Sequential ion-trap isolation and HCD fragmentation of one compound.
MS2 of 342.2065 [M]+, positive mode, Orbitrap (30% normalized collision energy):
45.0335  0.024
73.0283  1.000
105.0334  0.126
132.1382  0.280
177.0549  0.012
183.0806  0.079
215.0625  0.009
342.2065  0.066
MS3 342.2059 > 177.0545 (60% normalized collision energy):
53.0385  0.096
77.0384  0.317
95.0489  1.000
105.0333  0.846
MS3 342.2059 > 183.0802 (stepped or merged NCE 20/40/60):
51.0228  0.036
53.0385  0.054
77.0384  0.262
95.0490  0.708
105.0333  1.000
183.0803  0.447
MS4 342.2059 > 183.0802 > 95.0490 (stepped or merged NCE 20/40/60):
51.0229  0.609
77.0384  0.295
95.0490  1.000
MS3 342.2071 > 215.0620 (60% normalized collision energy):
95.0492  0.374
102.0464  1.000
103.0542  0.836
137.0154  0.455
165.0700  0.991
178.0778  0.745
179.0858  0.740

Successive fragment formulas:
C21H28NO3+ -(C11H19N)-> C10H9O3+
C21H28NO3+ -(C8H17NO2)-> C13H11O+
Which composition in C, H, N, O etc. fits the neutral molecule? C21H28NO3+
Name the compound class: Benzenoids > Benzene and substituted derivatives > Diphenylmethanes
Assigned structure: c1ccccc1C(O)(C(=O)OCC[N+](C)(CC)CC)c1ccccc1
Putative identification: Methylbenactyzium
